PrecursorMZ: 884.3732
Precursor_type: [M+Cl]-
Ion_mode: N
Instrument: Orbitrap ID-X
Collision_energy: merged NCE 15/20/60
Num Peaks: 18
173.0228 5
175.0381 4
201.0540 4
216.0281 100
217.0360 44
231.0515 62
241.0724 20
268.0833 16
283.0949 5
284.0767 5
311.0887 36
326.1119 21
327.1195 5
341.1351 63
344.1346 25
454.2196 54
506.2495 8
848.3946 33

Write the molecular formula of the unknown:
C42H51N13O7
Anyone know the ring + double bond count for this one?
24
Functional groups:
amide, methoxy, tertiary amine, benzene ring, morpholine, imidazole, pyrazole
Predicted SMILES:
C(=CCn1c(NC(=O)c2cc(C)nn2CC)nc2cc(C(N)=O)cc(OC)c21)Cn1c(NC(=O)c2cc(C)nn2CC)nc2cc(C(N)=O)cc(OCCCN3CCOCC3)c21
Compound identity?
diABZI STING agonist-1
